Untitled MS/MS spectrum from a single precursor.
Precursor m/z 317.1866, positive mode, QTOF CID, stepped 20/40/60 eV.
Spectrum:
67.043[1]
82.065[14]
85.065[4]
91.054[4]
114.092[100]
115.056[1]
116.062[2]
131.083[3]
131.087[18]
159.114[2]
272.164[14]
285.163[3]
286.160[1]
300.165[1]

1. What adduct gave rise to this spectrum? [M+H]+
2. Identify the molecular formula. C18H24N2O3
3. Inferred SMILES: COCC1(C(N)=O)CCCN1C(=O)Cc1ccc2c(c1)CCC2
4. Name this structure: 1-[2-(2,3-dihydro-1H-inden-5-yl)acetyl]-2-(methoxymethyl)pyrrolidine-2-carboxamide
